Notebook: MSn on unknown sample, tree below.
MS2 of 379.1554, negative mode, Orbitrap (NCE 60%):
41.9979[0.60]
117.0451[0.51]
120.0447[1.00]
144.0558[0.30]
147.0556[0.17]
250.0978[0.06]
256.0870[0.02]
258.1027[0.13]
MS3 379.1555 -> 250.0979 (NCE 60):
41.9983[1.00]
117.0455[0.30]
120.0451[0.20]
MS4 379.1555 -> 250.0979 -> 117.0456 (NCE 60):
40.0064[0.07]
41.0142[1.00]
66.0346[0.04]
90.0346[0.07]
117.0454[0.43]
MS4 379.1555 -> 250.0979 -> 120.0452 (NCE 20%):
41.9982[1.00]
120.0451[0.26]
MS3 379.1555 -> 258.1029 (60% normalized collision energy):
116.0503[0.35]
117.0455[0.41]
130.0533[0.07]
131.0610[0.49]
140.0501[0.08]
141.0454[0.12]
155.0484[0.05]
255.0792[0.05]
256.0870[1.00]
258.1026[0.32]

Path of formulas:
C24H19N4O- -(C9H7N)-> C15H12N3O- -(C8H7NO)-> C7H5N2-
C24H19N4O- -(C9H7N)-> C15H12N3O- -(C8H6N2)-> C7H6NO-
C24H19N4O- -(C7H7NO)-> C17H12N3-
Question: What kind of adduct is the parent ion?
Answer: [M-H]-
Question: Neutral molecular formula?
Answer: C24H20N4O
Question: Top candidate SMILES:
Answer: c1(CC(NC(=O)c2ccccc2)c2nc3ccccc3[nH]2)c[nH]c2ccccc12
